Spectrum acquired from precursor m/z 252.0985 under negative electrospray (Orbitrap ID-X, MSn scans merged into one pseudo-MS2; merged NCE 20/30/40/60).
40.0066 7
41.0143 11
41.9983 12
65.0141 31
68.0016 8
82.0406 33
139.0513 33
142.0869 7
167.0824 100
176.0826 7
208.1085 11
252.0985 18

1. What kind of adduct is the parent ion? [M-H]-
2. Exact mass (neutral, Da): 253.1063
3. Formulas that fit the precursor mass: C9H17F2N3OS (-1.0 ppm), C11H15N3O4 (-1.9 ppm), C12H16FN3S (+3.5 ppm), C11H21ClFNS (-3.8 ppm); 5 CHNOPSFCl formulas within 5 ppm
4. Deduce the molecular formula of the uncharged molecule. C11H15N3O4
5. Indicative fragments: 41.9983 = cyanate
6. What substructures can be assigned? carboxylic acid, amide, methoxy, pyrazole
7. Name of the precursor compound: 5-[2-(1-methoxycyclobutyl)acetamido]-1H-pyrazole-3-carboxylic acid
8. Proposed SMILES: COC1(CC(=O)Nc2cc(C(=O)O)[nH]n2)CCC1
